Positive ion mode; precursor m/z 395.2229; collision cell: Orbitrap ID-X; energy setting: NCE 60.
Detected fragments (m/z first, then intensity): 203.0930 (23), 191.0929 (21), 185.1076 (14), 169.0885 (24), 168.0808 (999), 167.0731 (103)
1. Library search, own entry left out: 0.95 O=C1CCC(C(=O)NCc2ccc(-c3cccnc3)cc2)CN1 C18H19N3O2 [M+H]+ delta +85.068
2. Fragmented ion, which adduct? [M+H]+
3. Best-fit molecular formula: C26H26N4
4. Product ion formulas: 168.0808 C12H10N+, 167.0731 C12H9N+
5. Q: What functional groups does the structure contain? secondary amine, benzene ring, pyridine
6. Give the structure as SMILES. c1ccc(-c2ccc(CNCCNCc3ccc(-c4ccccn4)cc3)cc2)nc1
